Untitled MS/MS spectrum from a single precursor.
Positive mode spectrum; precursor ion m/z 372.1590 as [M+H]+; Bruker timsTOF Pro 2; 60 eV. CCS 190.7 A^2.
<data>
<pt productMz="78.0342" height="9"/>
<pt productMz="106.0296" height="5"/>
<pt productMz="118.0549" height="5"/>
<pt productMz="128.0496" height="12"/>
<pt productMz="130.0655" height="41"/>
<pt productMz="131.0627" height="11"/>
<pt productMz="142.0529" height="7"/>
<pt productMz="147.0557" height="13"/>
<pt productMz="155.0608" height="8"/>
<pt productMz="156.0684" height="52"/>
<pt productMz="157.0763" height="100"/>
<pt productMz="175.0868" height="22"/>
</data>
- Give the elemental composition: C19H22ClN5O
- SMILES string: O=C(c1cccnc1N1CCCC1)N1CCN(c2ccncc2Cl)CC1
